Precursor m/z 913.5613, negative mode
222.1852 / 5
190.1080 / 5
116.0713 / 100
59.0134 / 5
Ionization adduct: [M+HCOO]-. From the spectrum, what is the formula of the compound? C46H80N2O13. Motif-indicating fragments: 59.0134 = acetate or sugar cross-ring ion. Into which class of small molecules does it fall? Carbohydrates and carbohydrate conjugates. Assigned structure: CCC1OC(=O)CC(O)C(C)C(OC2OC(C)C(O)C(N(C)C)C2O)C(CCN2CC(C)CC(C)C2)CC(C)C(=O)C=CC(C)=CC1COC1OC(C)C(O)C(OC)C1OC. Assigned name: Tilmicosin. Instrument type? Orbitrap ID-X. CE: NCE 20%.
